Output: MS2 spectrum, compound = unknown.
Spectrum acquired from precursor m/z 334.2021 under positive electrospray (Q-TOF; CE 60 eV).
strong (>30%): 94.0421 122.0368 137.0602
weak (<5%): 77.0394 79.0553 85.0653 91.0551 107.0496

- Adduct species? [M+H]+
- What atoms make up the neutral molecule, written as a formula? C19H27NO4
- Predicted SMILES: C(NC(=O)C1CCCCO1)c1ccc(OC2CCCC2)c(OC)c1
